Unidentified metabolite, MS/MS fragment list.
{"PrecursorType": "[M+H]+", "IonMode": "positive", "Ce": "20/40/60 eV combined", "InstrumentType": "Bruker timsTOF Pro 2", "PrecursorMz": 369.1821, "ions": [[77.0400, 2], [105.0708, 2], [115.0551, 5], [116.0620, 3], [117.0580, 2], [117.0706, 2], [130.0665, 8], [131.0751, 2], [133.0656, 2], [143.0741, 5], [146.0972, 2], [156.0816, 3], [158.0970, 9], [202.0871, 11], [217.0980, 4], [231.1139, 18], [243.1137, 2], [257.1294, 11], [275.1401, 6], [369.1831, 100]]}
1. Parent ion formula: C21H25N2O4+
2. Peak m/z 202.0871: C12H12NO2+
3. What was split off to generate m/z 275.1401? C6H6O
4. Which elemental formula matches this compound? C21H24N2O4
5. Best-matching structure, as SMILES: c12c(cccc1N1CCOC1=O)CN(CC(O)COc1ccccc1)CC2
